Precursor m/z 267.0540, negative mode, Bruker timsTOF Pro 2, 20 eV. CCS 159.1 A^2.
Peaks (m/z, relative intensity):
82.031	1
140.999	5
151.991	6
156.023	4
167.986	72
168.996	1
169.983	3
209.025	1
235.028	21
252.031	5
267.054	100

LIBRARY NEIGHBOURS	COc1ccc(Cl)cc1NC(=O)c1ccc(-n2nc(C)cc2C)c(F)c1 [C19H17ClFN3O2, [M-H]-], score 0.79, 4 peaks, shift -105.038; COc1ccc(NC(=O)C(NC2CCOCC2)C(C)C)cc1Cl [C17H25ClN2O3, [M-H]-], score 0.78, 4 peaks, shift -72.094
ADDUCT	[M-H]-
NEUTRAL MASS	268.0615
FORMULA	C12H13ClN2O3
RDBE	7
NAME	N-(5-chloro-2-methoxyphenyl)-5-oxopyrrolidine-2-carboxamide
SMILES	COc1ccc(Cl)cc1NC(=O)C1CCC(=O)N1
